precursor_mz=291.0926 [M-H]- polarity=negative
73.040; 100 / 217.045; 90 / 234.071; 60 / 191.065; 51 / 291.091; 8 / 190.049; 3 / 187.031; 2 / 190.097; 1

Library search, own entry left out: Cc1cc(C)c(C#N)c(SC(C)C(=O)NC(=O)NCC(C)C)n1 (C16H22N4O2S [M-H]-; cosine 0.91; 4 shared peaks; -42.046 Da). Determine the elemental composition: C13H16N4O2S. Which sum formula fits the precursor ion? C13H15N4O2S-. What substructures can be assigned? amide; imide; nitrile; urea; thioether; pyridine. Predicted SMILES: CNC(=O)NC(=O)C(C)Sc1nc(C)cc(C)c1C#N. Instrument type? Bruker timsTOF Pro 2. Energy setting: 20 eV. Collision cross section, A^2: 169.9.
